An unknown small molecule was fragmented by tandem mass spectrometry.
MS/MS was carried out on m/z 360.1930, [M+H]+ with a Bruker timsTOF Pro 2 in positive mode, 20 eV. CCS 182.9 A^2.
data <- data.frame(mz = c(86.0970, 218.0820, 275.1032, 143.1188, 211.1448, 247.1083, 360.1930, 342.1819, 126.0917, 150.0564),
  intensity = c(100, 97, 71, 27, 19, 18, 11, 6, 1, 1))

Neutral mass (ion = [M+H]+): 360.1930 - 1.0073 = 359.1857 Da.
Of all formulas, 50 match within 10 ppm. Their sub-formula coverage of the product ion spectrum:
C12H25N9O2S +1.5 ppm, 100%
C10H27FN7O4P +3.1 ppm, 100%
C19H25N3O4 +3.4 ppm, 100%
C14H26ClN7O2 +5.8 ppm, 100%
Fragment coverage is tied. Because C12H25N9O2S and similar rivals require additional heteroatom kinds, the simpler C19H25N3O4 is chosen (+3.4 ppm; RDBE 9).
Reading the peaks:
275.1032 C14H15N2O4+, loss of piperidine (C5H11N)
218.0820 C12H12NO3+, loss of C7H14N2O
211.1448 C11H19N2O2+, loss of C8H7NO2
143.1188 C7H15N2O+, loss of C12H11NO3
86.0970 C5H12N+, loss of C14H14N2O4
Matched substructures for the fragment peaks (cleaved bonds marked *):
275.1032 *C(=O)CNC(=O)CCCOc1ccc(C#N)cc1OC
218.0820 *C(=O)CCCOc1ccc(C#N)cc1OC
211.1448 *CCCC(=O)NCC(=O)N1CCCCC1
143.1188 *NCC(=O)N1CCCCC1
ID: C(=O)(CNC(=O)CCCOc1ccc(C#N)cc1OC)N1CCCCC1  FORMULA: C19H25N3O4
